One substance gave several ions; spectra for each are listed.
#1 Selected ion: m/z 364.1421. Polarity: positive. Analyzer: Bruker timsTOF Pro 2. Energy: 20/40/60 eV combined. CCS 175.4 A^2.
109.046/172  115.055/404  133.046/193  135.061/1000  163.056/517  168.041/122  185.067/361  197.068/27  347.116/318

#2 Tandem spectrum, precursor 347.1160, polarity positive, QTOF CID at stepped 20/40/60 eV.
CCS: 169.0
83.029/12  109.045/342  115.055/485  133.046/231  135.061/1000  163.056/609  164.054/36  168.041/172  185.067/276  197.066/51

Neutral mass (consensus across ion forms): 363.1348 from 364.1421 as [M+H]+; 363.1353 from 347.1160 as [M+H-NH3]+
Top-ranked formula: C16H18FN5O4. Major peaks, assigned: from the [M+H-NH3]+ precursor, 185.067 C6H9N4O3+, 163.056 C10H8FO+, 135.061 C9H8F+, 133.046 C9H6F+, 109.045 C7H6F+. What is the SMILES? c1(CC(CNC(=O)c2n[nH]c(CC)c2[N+](=O)[O-])C(N)=O)ccc(F)cc1.
